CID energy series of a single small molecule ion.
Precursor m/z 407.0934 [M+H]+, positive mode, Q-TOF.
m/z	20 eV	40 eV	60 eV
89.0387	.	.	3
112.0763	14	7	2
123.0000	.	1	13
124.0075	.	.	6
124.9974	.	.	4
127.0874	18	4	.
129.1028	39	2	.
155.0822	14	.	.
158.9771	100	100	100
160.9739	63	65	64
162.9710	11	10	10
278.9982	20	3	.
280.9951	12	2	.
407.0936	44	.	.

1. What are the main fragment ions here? 278.9982 C14H9Cl2O2+; 158.9771 C7H5Cl2+; 155.0822 C7H11N2O2+; 129.1028 C6H13N2O+; 127.0874 C6H11N2O+; 123.0000 C7H4Cl+; 112.0763 C6H10NO+
2. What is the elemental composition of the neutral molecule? C20H20Cl2N2O3
3. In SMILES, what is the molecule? NC(=O)C1CCN(C(=O)c2ccccc2OCc2ccc(Cl)cc2Cl)CC1
